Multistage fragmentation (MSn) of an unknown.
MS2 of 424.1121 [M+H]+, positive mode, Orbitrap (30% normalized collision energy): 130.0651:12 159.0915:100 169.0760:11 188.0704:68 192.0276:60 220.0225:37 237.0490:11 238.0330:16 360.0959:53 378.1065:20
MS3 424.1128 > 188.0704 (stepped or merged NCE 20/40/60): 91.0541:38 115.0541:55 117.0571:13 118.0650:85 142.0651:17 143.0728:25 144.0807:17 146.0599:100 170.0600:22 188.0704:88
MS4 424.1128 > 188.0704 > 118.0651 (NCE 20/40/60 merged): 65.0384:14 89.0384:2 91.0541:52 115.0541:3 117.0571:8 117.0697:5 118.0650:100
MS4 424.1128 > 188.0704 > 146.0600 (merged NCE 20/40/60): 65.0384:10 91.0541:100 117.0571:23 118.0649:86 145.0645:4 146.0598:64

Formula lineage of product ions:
C22H19FN3O3S+ -(C11H9FN2OS)-> C11H10NO2+ -(C3H2O2)-> C8H8N+
C22H19FN3O3S+ -(C11H9FN2OS)-> C11H10NO2+ -(C2H2O)-> C9H8NO+
{"formula": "C22H18FN3O3S", "smiles": "O=C(Cc1csc(-c2ccc(F)cc2)n1)NC(Cc1c[nH]c2ccccc12)C(=O)O"}
